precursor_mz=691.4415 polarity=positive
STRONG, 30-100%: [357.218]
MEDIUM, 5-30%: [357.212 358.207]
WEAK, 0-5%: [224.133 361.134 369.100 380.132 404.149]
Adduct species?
[2M+Na]+
Best-fit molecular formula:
C19H30N2O3
MS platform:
Bruker timsTOF Pro 2
Energy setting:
40 eV
CCS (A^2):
263.5
